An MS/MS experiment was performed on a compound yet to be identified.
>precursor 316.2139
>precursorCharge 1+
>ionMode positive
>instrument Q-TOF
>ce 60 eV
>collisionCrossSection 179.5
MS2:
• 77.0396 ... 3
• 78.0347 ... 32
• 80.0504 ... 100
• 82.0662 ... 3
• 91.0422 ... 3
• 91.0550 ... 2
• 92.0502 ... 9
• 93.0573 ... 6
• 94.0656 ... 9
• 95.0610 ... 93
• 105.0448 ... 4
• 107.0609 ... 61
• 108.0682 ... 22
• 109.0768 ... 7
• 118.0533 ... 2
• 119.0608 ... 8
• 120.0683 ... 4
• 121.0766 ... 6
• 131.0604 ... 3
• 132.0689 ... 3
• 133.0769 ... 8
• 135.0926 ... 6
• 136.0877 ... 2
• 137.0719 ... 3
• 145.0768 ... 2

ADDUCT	[M+H]+
NEUTRAL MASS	315.2059
PRECURSOR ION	C17H26N5O+
FRAGMENTS	108.0682 C6H8N2+; 107.0609 C6H7N2+; 95.0610 C5H7N2+; 80.0504 C5H6N+; 78.0347 C5H4N+
FORMULA	C17H25N5O
RDBE	8
GROUPS	tertiary amine, aniline nitrogen, pyridine, pyrrolidine, pyrazole
NAME	4-{[(3S,4R)-3-(ethoxymethyl)-4-(1-methyl-1H-pyrazol-4-yl)pyrrolidin-1-yl]methyl}pyridin-2-amine
SMILES	CCOCC1CN(Cc2ccnc(N)c2)CC1c1cnn(C)c1
